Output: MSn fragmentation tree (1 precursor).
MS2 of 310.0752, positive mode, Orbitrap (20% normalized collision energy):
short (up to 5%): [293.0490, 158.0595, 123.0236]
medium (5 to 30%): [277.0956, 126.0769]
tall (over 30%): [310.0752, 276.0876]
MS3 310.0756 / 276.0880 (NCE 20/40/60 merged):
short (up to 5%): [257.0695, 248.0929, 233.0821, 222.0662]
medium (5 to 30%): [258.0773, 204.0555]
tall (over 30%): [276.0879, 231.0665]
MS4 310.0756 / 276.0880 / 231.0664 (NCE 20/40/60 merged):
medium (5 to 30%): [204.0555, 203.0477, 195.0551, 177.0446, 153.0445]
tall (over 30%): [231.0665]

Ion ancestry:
C15H12N5OS+, minus H2S gives C15H10N5O+, minus CH3NO gives C14H7N4+
Which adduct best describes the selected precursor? [M+H]+
What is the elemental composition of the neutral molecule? C15H11N5OS
Enter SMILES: Oc1cc(CSc2ncnc3nc[nH]c23)c2ccccc2n1
